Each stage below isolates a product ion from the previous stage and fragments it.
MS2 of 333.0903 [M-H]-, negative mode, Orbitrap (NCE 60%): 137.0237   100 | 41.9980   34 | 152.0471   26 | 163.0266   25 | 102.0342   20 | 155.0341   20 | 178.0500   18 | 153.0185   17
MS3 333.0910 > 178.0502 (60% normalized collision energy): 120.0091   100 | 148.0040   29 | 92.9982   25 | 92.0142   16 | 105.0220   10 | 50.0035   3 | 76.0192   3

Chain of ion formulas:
C16H17N2O4S- -(C7H9NOS)-> C9H8NO3-
What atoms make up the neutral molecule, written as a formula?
C16H18N2O4S
Which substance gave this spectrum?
3,4,5-trimethoxy-N'-[(2-methyl-3-thienyl)methylene]benzohydrazide
Structural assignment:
COc1cc(C(=O)NN=Cc2ccsc2C)cc(OC)c1OC
